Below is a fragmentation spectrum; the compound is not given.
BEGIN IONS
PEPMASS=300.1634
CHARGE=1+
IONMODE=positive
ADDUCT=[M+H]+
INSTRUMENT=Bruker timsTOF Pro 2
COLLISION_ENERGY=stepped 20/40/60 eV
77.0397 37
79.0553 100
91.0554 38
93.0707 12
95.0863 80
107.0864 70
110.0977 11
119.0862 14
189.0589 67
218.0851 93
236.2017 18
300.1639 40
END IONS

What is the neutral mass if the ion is [M+H]+? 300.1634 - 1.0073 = 299.1561 Da.
A 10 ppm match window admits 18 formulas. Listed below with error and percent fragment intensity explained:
C15H23ClFN3 -1.1 ppm, 79%
C15H25NO3S +2.0 ppm, 100%
C16H18FN5 +5.0 ppm, 97%
C8H22FN7O2S +7.2 ppm, 85%
C15H25NO3S was retained as the molecular formula: +2.0 ppm, RDBE 4, best fragment agreement.
Explaining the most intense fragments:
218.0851 C9H16NO3S+, loss of C6H10
189.0589 C8H13O3S+, loss of C7H13N
107.0864 C8H11+, loss of C7H15NO3S
95.0863 C7H11+, loss of C8H15NO3S
91.0554 C7H7+, loss of C8H19NO3S
79.0553 C6H7+, loss of C9H19NO3S
77.0397 C6H5+, loss of C9H21NO3S
For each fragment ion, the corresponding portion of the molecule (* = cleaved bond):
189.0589 *S(=O)(=O)CC1CCC2(CCC2)O1
95.0863 *CCC(C)=C(C)C*
The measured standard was 4,5-dimethyl-1-({5-oxaspiro[3.4]octan-6-yl}methanesulfonyl)-1,2,3,6-tetrahydropyridine (C15H25NO3S), SMILES C1(CS(=O)(=O)N2CCC(C)=C(C)C2)CCC2(CCC2)O1.
